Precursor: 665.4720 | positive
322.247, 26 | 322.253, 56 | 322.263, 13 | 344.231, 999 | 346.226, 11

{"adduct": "[2M+Na]+", "neutral_mass": "321.2416", "formula": "C18H31N3O2", "instrument": "Bruker timsTOF Pro 2", "collision_energy": "20/40/60 eV combined", "ccs": "264.1"}
